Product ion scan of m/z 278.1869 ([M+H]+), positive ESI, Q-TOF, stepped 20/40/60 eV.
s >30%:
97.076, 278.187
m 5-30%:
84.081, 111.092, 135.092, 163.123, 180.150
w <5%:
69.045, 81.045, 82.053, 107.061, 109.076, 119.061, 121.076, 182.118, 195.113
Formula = C15H23N3O2
Groups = amide, piperidine, imidazole
Smiles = CCn1ccnc1C1CCCCN1C(=O)C1CCOC1
Name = 2-(1-ethyl-1H-imidazol-2-yl)-1-(oxolane-3-carbonyl)piperidine
